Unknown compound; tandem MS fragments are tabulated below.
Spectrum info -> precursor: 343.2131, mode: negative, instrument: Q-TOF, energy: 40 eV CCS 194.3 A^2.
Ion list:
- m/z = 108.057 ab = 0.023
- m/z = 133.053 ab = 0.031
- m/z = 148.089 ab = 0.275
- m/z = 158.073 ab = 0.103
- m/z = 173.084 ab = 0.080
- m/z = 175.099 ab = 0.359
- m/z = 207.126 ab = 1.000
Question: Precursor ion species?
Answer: [M-H]-
Question: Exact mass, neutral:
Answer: 344.2212
Question: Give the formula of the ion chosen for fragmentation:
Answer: C19H27N4O2-
Question: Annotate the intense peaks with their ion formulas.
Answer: 207.126 C10H15N4O-, 175.099 C9H11N4-, 148.089 C8H10N3-
Question: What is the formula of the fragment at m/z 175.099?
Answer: C9H11N4-
Question: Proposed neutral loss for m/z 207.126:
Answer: C9H12O
Question: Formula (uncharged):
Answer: C19H28N4O2
Question: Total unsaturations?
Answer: 8
Question: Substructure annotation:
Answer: amide, methoxy, pyrrolidine
Question: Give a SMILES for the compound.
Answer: COC1CC(c2nc(C3CC3)n[nH]2)N(C(=O)C=C2CCC(C)CC2)C1
